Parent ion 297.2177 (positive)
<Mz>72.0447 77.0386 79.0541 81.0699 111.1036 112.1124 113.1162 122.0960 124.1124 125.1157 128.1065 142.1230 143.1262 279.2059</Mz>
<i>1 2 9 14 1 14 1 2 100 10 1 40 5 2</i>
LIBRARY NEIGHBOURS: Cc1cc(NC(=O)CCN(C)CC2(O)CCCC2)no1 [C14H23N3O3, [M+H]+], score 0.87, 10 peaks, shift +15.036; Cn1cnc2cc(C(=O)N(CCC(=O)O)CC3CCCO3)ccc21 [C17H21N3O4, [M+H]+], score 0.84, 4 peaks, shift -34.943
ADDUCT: [M+H]+
NEUTRAL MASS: 296.2100
FORMULA: C16H28N2O3
NAME: 1-(3-cyclopropylmorpholin-4-yl)-2-{[(1-hydroxycyclopentyl)methyl](methyl)amino}ethan-1-one
SMILES: CN(CC(=O)N1CCOCC1C1CC1)CC1(O)CCCC1
INSTRUMENT: Bruker timsTOF Pro 2
COLLISION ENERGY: 40 eV
CCS: 173.4
